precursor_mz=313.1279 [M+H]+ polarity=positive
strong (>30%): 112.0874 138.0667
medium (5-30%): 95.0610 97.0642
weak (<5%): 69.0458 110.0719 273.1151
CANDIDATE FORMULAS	C11H17ClN8O (-2.4 ppm), C14H15F3N4O (+2.7 ppm), C10H22FN4O2PS (+6.8 ppm), C13H25FO3S2 (-7.3 ppm), C9H18F2N6O2S (+8.4 ppm); 42 CHNOPSFCl formulas within 10 ppm
FORMULA	C14H15F3N4O
SMILES	c1cc(F)ccc1C(F)(F)CNC(=O)Nc1cc(C)nn1C
INSTRUMENT	Bruker timsTOF Pro 2
COLLISION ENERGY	40 eV
CCS	174.3
